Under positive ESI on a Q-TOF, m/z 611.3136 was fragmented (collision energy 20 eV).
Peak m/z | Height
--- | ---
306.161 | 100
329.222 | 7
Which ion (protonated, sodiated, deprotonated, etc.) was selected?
[2M+H]+
Based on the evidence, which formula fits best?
C19H19N3O
Ion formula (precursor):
C38H39N6O2+
Major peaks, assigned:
306.161 C19H20N3O+
